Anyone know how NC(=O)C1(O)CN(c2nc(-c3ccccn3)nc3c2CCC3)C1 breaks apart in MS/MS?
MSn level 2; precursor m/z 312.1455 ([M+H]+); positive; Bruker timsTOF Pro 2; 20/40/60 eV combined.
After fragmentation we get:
| m/z | relative abundance [%] | annotation |
| ----- | ----- | ----- |
| 78.034 | 5 | C5H4N+ |
| 80.050 | 3 | C5H6N+ |
| 94.065 | 8 |  |
| 105.045 | 3 |  |
| 107.060 | 3 |  |
| 121.076 | 18 | C7H9N2+ |
| 171.092 | 4 |  |
| 196.088 | 18 | C12H10N3+ |
| 198.102 | 3 | C12H12N3+ |
| 210.102 | 5 | C13H12N3+ |
| 211.109 | 7 |  |
| 222.103 | 5 | C14H12N3+ |
| 225.114 | 32 | C13H13N4+ |
| 239.130 | 24 | C14H15N4+ |
| 249.113 | 3 | C15H13N4+ |
| 267.125 | 14 | C15H15N4O+ |
| 277.108 | 4 | C16H13N4O+ |
| 294.136 | 6 | C16H16N5O+ |
| 312.146 | 100 | C16H18N5O2+ |
CCS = 174.3
